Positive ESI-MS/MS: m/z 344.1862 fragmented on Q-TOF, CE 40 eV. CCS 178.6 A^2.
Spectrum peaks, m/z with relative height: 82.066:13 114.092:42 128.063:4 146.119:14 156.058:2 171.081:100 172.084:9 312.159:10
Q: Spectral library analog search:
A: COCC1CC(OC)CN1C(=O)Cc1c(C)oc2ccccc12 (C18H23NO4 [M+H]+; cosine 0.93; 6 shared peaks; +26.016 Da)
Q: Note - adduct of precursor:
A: [M+H]+
Q: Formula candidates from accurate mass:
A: C12H27ClFN5O3 (+0.8 ppm), C20H25NO4 (+1.6 ppm), C17H26FNO5 (-1.7 ppm), C15H31F2NOS2 (-7.5 ppm); 36 CHNOPSFCl formulas within 10 ppm
Q: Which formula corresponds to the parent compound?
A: C20H25NO4
Q: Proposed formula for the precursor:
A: C20H26NO4+
Q: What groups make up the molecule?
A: amide, methoxy, benzene ring, pyrrolidine
Q: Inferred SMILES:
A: COCC1CC(OC)CN1C(=O)Cc1cccc2ccc(OC)cc12
